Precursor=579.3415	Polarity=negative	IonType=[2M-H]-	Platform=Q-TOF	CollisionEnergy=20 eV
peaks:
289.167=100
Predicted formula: C15H22N4O2
